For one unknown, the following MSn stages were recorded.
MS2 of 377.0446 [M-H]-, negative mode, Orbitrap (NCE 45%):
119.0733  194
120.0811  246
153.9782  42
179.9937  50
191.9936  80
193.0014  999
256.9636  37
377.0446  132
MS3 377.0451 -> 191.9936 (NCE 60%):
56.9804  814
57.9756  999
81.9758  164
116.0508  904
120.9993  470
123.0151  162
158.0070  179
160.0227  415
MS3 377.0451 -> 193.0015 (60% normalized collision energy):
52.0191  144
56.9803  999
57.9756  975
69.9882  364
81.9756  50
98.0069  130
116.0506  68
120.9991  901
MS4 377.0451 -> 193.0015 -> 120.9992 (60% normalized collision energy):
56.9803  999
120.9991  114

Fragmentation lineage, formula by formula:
C17H17N2O2S3- -(C8H11NO2S)-> C9H6NS2-
C17H17N2O2S3- -(C8H10NO2S)-> C9H7NS2- -(C3H4S)-> C6H3NS-
FORMULA	C17H18N2O2S3
NAME	N-(3,5-dimethylphenyl)-2-methyl-5-(4-methyl-1,3-thiazol-2-yl)thiophene-3-sulfonamide
SMILES	c1c(C)cc(C)cc1NS(=O)(=O)c1cc(-c2nc(C)cs2)sc1C
